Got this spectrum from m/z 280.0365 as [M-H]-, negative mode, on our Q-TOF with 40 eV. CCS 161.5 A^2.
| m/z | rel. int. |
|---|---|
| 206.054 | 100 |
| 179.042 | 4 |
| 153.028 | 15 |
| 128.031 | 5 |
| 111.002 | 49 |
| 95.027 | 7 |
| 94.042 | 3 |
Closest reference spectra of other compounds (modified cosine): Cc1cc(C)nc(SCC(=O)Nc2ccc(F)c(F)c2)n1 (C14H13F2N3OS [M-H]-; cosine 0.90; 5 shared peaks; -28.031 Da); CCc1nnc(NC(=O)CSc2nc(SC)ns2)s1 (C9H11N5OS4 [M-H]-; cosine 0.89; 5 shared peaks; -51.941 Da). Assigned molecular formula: C12H9F2N3OS. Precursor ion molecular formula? C12H8F2N3OS-. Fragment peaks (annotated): 128.031 C6H4F2N-; 111.002 C4H3N2S-. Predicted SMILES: Fc1cc(NC(=O)CSc2ncccn2)ccc1F.
